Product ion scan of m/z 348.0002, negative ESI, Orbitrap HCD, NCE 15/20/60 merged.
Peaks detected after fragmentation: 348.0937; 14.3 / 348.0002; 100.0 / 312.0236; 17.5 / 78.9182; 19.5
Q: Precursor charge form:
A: [M+Cl]-
Q: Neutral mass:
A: 313.0314
Q: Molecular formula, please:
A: C13H16BrNO3
Q: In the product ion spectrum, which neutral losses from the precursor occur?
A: ClH (hydrogen chloride) to 312.0236
Q: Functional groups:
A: amide; alcohol; benzene ring; aryl bromide
Q: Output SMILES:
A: O=C(NCC1(O)CCOCC1)c1cccc(Br)c1
